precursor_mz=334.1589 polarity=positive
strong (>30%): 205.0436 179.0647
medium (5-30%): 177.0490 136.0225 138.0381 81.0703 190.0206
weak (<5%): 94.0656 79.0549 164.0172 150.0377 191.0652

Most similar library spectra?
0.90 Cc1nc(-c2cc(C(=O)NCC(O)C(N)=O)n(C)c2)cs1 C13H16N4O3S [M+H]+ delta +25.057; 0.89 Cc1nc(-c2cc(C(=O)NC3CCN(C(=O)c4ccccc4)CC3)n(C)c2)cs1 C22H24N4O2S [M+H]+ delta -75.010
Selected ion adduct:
[M+H]+
What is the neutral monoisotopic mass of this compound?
333.1511
State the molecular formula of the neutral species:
C17H23N3O2S
Fragment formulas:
205.0436 C10H9N2OS+, 190.0206 C9H6N2OS+, 179.0647 C9H11N2S+, 177.0490 C9H9N2S+, 94.0656 C6H8N+, 81.0703 C6H9+, 79.0549 C6H7+
Q: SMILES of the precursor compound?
COC(C)(CNC(=O)c1cc(-c2csc(C)n2)cn1C)C1CC1
Instrument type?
Bruker timsTOF Pro 2
Energy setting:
40 eV
Collision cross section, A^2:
190.8
